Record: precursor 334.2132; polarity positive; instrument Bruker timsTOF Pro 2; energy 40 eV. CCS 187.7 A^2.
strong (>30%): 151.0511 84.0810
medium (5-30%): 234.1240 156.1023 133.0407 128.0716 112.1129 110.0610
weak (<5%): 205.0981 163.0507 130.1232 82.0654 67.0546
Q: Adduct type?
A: [M+H]+
Q: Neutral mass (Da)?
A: 333.2052
Q: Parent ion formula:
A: C18H28N3O3+
Q: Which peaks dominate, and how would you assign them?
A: 151.0511 C7H7N2O2+; 128.0716 C6H10NO2+; 84.0810 C5H10N+
Q: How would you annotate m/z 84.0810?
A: C5H10N+
Q: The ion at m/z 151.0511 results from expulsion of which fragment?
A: C11H21NO
Q: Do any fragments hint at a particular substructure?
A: 84.0810 = tetrahydropyridinium (piperidine type)
Q: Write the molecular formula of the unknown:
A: C18H27N3O3
Q: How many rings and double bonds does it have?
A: 7
Q: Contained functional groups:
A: urea; pyridine; piperidine
Q: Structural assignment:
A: CCOC1CCN(C(=O)NCc2ccnc(OCC3CC3)c2)CC1
